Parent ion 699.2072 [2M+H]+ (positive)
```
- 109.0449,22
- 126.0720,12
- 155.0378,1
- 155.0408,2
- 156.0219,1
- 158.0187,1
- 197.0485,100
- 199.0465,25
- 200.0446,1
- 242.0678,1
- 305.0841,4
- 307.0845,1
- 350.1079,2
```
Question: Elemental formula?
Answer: C17H17ClFN3O2
Question: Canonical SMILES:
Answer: CC(=O)Nc1ccc(NCC(=O)NCc2ccccc2F)c(Cl)c1
Question: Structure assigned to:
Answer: 2-[(2-chloro-4-acetamidophenyl)amino]-N-[(2-fluorophenyl)methyl]acetamide
Question: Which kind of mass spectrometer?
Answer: Bruker timsTOF Pro 2
Question: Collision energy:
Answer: 60 eV
Question: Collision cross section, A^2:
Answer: 252.6
